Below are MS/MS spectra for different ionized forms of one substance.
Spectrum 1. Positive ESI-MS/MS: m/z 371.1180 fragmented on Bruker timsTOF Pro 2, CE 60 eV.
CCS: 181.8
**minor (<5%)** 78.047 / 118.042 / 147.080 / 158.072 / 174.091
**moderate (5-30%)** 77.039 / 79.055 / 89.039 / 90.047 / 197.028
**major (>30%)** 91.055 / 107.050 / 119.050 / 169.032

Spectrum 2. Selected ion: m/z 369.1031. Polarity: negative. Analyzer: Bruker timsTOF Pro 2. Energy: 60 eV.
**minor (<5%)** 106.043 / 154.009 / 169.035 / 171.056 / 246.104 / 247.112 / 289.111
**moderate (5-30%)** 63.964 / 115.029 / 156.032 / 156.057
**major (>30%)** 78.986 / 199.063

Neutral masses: 370.1107 from 371.1180 as [M+H]+, 370.1104 from 369.1031 as [M-H]-.
Q: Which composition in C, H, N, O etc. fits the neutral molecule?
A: C18H18N4O3S
Q: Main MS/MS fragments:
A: from the [M+H]+ precursor, 197.028 C9H9O3S+, 169.032 C8H9O2S+, 119.050 C8H7O+, 91.055 C7H7+, 90.047 C7H6+
Q: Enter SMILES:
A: Cc1nc(-c2cccc(NC(=O)c3cc(S(C)(=O)=O)ccc3C)c2)n[nH]1
